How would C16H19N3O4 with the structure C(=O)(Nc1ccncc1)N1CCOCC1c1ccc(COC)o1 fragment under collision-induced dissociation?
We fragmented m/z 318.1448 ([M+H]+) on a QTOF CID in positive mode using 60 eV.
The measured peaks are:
intense | 121.0402
moderate | 95.0612 / 95.0500 / 123.0449
faint | 93.0453 / 78.0344 / 97.0652 / 77.0396
CCS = 172.9
